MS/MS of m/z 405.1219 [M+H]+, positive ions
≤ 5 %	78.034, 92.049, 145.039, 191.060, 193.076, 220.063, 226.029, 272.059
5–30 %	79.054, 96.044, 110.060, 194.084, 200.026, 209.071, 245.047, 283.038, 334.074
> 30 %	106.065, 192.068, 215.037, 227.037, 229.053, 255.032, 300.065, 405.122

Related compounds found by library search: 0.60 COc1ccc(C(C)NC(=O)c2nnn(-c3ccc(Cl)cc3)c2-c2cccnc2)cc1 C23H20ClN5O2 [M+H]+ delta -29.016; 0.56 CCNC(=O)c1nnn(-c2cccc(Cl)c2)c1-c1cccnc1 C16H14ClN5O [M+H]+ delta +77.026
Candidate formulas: C14H24F3N2O4PS (-0.1 ppm), C12H18F5N6O2P (-0.7 ppm), C13H18ClF5N6O (-1.1 ppm), C21H17ClN6O (-1.5 ppm); 93 CHNOPSFCl formulas within 5 ppm
What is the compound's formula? C21H17ClN6O
Peak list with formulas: 300.065 C14H11ClN5O+; 283.038 C14H8ClN4O+; 106.065 C7H8N+; 92.049 C6H6N+; 79.054 C6H7+; 78.034 C5H4N+
Inferred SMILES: CC(NC(=O)c1nnn(-c2ccccc2Cl)c1-c1ccccn1)c1cccnc1
Instrument: Orbitrap ID-X
Energy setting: stepped or merged NCE 20/30/60
